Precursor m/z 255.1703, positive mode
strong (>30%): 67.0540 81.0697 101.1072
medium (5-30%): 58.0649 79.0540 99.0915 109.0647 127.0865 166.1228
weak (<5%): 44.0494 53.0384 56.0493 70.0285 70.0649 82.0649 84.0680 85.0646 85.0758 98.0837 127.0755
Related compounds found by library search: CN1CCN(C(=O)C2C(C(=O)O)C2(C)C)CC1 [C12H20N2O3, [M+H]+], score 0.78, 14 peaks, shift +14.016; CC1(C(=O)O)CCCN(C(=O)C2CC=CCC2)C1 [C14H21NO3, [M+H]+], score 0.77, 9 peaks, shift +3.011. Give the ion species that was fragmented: [M+H]+. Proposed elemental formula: C13H22N2O3. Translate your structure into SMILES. CN1CCN(C(=O)CC2(C(=O)O)CCCC2)CC1. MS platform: Orbitrap ID-X. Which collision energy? NCE 60.
